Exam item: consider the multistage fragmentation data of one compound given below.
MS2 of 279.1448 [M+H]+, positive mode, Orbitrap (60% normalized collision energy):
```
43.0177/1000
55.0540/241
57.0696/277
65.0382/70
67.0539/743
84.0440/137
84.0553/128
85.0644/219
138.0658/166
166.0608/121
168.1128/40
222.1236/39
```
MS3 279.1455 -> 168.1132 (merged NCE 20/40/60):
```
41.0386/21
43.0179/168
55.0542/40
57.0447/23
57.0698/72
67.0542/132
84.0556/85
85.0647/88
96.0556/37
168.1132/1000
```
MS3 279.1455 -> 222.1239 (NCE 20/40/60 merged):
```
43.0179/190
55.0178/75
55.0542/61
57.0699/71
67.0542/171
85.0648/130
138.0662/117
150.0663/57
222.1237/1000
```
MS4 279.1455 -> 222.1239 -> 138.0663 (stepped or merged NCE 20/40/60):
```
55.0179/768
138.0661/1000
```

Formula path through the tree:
C13H19N4O3+ -(C5H5NO2)-> C8H14N3O+
C13H19N4O3+ -(C2H3NO)-> C11H16N3O2+ -(C5H8O)-> C6H8N3O+
Q: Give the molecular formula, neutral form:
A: C13H18N4O3
Q: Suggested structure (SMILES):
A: C1(C(=O)Nc2cnn(CC3CCCO3)c2)CNC(=O)C1
